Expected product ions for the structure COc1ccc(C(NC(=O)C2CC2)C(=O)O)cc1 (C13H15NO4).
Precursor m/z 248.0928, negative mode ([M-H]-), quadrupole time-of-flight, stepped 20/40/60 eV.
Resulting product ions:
dominant	120.046 [C7H6NO-]
intermediate	204.101	189.079 [C11H11NO2-]	118.027
minor	118.031 [C7H4NO-]	93.034 [C6H5O-]
Ion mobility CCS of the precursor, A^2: 247.7
